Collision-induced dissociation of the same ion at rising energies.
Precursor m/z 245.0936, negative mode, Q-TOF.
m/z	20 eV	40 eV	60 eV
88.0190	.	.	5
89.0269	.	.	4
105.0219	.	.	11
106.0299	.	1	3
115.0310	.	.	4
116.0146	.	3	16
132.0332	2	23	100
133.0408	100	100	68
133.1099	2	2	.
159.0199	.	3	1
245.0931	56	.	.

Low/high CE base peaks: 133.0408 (C7H5N2O-) / 132.0332 (C7H4N2O-).
- What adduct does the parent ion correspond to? [M-H]-
- What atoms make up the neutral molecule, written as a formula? C13H14N2O3
- Any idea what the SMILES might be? N#Cc1ccc(O)c(NC(=O)CC2CCCO2)c1
